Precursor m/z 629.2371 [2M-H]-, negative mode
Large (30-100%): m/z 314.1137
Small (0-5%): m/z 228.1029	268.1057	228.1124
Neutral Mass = 315.1219
Formula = C16H17N3O4
Fragments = 314.1137 C16H16N3O4-
Smiles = Cc1nc(-c2cccc(C(=O)N3CCCCC3C(=O)O)c2)no1
Instrument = Bruker timsTOF Pro 2
Collision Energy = 20 eV
Ccs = 231.6
